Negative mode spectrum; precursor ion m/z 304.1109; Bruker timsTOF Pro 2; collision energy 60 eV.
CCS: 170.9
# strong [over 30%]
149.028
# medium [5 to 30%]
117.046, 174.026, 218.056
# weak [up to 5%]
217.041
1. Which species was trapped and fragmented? [M-H]-
2. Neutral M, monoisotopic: 305.1176
3. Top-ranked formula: C15H16FN3O3
4. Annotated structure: COc1ccc(F)c2[nH]c(C(=O)N3CCNC(=O)CC3)cc12
